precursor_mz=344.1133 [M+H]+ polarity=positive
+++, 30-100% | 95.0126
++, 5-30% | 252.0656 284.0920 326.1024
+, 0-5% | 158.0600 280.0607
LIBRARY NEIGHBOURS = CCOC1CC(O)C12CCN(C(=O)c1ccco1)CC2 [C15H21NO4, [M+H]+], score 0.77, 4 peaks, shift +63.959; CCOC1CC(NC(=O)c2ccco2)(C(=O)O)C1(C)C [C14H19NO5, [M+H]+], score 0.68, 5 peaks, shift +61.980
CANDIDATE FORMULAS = C10H19ClFN5O5 (+0.4 ppm), C18H17NO6 (+1.3 ppm), C13H20F3NO4S (-1.4 ppm), C14H21F4NS2 (+2.5 ppm), C10H21N3O8S (+3.2 ppm); 32 CHNOPSFCl formulas within 5 ppm
FORMULA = C18H17NO6
NEUTRAL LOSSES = H2O (water) to 326.1024
GROUPS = ester, lactam, ketone, alcohol, benzene ring, furan
NAME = ethyl {3-[2-(furan-2-yl)-2-oxoethyl]-3-hydroxy-2-oxo-2,3-dihydro-1H-indol-1-yl}acetate
SMILES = CCOC(=O)CN1C(=O)C(O)(CC(=O)c2ccco2)c2ccccc21
INSTRUMENT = Orbitrap ID-X
COLLISION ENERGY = NCE 15%
